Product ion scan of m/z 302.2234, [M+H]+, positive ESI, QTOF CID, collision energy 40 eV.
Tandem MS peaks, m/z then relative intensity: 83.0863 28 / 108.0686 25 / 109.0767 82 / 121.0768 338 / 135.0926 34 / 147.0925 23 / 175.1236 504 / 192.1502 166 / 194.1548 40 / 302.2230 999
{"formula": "C18H27N3O", "rdbe": "7", "smiles": "Cc1cc(N2CCC(NC(=O)CC3CCCC3)CC2)ccn1"}
